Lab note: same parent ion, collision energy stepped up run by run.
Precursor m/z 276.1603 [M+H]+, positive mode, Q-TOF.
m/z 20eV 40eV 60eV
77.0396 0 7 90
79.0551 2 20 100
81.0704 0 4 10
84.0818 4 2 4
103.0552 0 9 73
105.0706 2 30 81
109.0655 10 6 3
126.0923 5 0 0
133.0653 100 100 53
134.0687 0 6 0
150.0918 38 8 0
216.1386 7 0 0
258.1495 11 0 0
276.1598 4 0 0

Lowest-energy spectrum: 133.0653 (C9H9O+) on top. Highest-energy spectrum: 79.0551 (C6H7+) on top.
{"formula": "C16H21NO3", "smiles": "C1CCCC1(CC(=O)O)NC(=O)c1ccc(CC)cc1"}
